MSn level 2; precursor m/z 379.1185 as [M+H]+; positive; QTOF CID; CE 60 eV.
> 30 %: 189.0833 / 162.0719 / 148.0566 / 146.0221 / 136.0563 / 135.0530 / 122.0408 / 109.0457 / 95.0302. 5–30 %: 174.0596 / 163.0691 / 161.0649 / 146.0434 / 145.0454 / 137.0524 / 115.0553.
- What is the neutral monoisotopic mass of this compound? 378.1104
- Formulas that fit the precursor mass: C18H14F4N4O (+2.2 ppm), C13H24ClFO9 (+5.1 ppm), C21H13F3N4 (+5.3 ppm), C10H15F5N6O4 (+9.9 ppm); 147 CHNOPSFCl formulas within 10 ppm
- What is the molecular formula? C18H14F4N4O
- Groups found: amide, benzene ring, pyridine, pyrazole, trifluoromethyl, aryl fluoride
- Proposed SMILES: O=C(NCCc1ccn(-c2ccc(F)cc2)n1)c1cc(C(F)(F)F)ccn1
